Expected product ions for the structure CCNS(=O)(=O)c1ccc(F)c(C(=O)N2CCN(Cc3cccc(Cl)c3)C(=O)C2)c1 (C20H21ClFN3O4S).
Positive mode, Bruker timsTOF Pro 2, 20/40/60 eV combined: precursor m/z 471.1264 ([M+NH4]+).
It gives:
high: 125.0156 [C7H6Cl+] 454.1011 [C20H22ClFN3O4S+] | mid: 123.0245 [C7H4FO+] 186.9860 [C7H4FO3S+] 193.0501 230.0285 [C9H9FNO3S+] | low: 89.0381 [C7H5+] 149.0235 155.0713 237.0744
